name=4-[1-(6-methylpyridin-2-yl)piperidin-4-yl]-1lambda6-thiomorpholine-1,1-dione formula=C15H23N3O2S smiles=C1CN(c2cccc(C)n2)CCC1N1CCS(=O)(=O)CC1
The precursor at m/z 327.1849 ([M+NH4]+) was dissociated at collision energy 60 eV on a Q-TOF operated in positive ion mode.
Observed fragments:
#m/e	Int.	Ion
77.0393	0.07	C6H5+
78.0345	0.08	C5H4N+
79.0422	0.07	C5H5N+
80.0495	0.06	C5H6N+
84.0817	0.07	C5H10N+
93.0583	0.21	C6H7N+
106.0658	1.00	C7H8N+
108.0688	0.09	C6H8N2+
108.0815	0.05	C7H10N+
120.0811	0.07	C8H10N+
121.0891	0.08	C8H11N+
134.0607	0.58
144.0818	0.08	C10H10N+
151.0873	0.12
172.1133	0.14
189.1391	0.16	C12H17N2+
